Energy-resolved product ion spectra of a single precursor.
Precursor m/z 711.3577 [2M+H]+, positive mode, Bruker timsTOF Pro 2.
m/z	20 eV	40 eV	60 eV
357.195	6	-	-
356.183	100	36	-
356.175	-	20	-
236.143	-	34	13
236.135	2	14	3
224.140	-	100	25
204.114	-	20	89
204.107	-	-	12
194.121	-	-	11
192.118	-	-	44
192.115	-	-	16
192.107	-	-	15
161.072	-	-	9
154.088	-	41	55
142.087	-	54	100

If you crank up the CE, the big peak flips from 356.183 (C17H22N7O2+) to 142.087 (C7H12NO2+).
Question: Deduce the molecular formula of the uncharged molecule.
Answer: C17H21N7O2
Question: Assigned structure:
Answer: COCCN1C(=O)CC(CNc2cnc(C#N)cn2)C1c1cnn(C)c1
